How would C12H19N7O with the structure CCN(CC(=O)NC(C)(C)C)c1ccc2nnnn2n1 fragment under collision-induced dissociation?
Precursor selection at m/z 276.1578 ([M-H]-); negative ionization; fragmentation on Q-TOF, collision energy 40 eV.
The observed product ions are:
strong (>30%): 134.0363 91.0306
medium (5-30%): 120.0325
weak (<5%): 107.0240 92.0253 93.0472 148.0504
